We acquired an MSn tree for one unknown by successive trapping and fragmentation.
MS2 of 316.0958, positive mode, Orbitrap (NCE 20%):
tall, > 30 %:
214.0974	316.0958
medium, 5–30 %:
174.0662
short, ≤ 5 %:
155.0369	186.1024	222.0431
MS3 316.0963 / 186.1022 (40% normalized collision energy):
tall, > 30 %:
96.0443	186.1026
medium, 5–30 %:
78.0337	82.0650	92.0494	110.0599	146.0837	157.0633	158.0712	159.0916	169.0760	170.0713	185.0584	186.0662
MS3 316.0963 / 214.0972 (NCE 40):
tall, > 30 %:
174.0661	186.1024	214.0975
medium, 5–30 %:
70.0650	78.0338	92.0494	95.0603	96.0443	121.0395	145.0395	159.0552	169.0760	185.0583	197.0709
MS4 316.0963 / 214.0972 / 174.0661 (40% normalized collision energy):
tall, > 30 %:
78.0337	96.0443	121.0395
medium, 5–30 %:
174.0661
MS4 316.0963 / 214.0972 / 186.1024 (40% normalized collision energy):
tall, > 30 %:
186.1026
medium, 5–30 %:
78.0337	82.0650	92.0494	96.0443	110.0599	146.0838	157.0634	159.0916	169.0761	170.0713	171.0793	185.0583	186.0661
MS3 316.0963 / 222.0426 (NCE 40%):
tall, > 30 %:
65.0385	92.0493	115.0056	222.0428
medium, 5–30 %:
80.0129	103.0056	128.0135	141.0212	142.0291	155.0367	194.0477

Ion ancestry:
C15H15ClN5O+, minus C4H3ClN2O gives C11H12N3+
C15H15ClN5O+, minus C3H3ClN2 gives C12H12N3O+, minus C3H4 gives C9H8N3O+
C15H15ClN5O+, minus C3H3ClN2 gives C12H12N3O+, minus CO gives C11H12N3+
- Which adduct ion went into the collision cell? [M+H]+
- What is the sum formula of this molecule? C15H14ClN5O
- Give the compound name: 2-{3-[(4-chloro-1H-pyrazol-1-yl)methyl]azetidin-1-yl}-4H-pyrido[1,2-a]pyrimidin-4-one
- Enter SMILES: O=c1cc(N2CC(Cn3cc(Cl)cn3)C2)nc2ccccn12
